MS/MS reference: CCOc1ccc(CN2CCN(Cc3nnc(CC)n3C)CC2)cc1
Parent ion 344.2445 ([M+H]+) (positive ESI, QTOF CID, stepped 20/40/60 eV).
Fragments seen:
strong (>30%): 107.050 135.081 344.245
medium (5-30%): 233.165
weak (<5%): 79.056
Collision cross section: 273.1
